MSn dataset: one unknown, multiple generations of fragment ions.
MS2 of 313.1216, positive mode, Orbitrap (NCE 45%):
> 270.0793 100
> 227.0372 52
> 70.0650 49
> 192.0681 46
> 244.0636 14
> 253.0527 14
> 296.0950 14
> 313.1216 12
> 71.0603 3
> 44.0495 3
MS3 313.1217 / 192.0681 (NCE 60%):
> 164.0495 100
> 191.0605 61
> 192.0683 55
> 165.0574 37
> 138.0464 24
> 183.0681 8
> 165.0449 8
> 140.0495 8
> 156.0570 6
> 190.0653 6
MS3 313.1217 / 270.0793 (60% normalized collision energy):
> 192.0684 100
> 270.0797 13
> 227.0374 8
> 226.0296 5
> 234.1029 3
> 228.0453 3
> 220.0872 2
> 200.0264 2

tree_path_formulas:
C17H18ClN4+, minus C4H10ClN2 gives C13H8N2+
C17H18ClN4+, minus C2H5N gives C15H13ClN3+
What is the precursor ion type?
[M+H]+
Which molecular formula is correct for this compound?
C17H17ClN4
Assigned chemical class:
Dibenzodiazepines
Give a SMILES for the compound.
Clc1ccc2c(c1)N=C(N1CCNCC1)c1ccccc1N2
Can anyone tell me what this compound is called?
N-Desmethylclozapine
